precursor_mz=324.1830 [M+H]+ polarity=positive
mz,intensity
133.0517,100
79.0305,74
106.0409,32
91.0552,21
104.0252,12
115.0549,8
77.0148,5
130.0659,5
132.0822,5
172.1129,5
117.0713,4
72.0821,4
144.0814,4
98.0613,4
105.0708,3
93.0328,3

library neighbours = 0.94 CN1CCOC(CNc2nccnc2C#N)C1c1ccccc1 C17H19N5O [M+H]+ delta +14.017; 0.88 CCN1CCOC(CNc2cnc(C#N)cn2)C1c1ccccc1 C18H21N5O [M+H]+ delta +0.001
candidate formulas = C15H22FN5O2 (-0.1 ppm), C18H21N5O (+3.4 ppm), C13H27FN3O3P (-5.2 ppm); 20 CHNOPSFCl formulas within 10 ppm
formula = C18H21N5O
precursor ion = C18H22N5O+
fragments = 133.0517 C6H5N4+; 106.0409 C5H4N3+; 79.0305 C4H3N2+
rdbe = 11
groups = tertiary amine, nitrile, benzene ring, morpholine
smiles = CCN1CCOC(CNc2nccnc2C#N)C1c1ccccc1
instrument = Bruker timsTOF Pro 2
collision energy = 60 eV
